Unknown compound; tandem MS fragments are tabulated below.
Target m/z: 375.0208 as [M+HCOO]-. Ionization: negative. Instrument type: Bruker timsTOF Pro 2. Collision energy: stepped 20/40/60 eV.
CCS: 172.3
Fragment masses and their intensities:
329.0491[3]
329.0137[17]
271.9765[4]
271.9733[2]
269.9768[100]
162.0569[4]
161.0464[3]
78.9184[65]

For [M+HCOO]- the neutral molecule weighs 375.0208 - 44.9982 = 330.0226.
Allowing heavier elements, C12H15BrN2O4 fits at +3.3 ppm (RDBE 6).
Explaining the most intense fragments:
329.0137 C12H14BrN2O4-, loss of formic acid from the adduct (CH2O2)
269.9768 C10H9BrNO3-, loss of C3H7NO3
162.0569 C9H8NO2-, loss of C4H8BrNO4
78.9184 Br-, loss of C13H16N2O6; bromide
Parts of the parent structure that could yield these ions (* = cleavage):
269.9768 *C1(O)CCCN(C(=O)c2cc(Br)co2)C1
All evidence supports C12H15BrN2O4 with the connectivity NC(=O)CC1(O)CCCN(C(=O)c2cc(Br)co2)C1.
